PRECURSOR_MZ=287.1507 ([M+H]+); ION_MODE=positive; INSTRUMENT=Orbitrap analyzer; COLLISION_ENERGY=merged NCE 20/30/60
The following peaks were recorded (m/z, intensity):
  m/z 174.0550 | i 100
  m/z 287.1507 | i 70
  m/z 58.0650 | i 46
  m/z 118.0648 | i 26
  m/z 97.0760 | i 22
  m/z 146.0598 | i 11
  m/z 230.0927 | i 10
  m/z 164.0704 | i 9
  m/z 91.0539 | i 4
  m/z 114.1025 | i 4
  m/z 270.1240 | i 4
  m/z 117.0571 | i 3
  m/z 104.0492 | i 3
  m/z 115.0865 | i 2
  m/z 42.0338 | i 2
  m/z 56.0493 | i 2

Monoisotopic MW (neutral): 286.1430. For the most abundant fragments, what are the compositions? 146.0598 C9H8NO+, 118.0648 C8H8N+, 58.0650 C3H8N+. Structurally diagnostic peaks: 91.0539 = benzyl/tropylium. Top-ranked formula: C15H18N4O2. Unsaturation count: 9. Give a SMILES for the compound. CNC(C)Cc1noc(-c2ccc3c(c2)CCC(=O)N3)n1.
